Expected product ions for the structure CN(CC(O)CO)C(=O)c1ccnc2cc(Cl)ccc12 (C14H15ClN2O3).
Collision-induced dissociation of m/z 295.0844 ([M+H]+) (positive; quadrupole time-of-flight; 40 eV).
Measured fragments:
- high [>30%]: 163.0188; 164.0263
- mid [5-30%]: 162.0109; 219.0694; 221.0470; 295.0851
Collision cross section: 167.1
